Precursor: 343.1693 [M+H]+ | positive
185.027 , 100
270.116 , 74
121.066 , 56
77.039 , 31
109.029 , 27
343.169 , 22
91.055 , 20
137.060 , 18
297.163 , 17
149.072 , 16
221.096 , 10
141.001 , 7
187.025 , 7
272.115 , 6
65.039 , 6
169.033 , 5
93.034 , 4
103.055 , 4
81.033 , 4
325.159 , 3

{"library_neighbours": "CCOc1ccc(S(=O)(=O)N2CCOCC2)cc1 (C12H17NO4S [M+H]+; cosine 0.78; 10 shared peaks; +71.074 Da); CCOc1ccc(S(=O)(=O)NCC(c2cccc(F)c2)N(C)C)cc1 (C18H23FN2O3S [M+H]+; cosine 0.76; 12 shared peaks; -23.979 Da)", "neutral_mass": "342.1613", "formula": "C16H26N2O4S", "diagnostic_ions": "77.039 = phenyl", "rdbe": "5", "groups": "amide, sulfonamide, benzene ring", "smiles": "CCOc1ccc(S(=O)(=O)NC(CC(C)C)C(=O)N(C)C)cc1", "instrument": "Bruker timsTOF Pro 2", "collision_energy": "20/40/60 eV combined", "ccs": "182.4"}
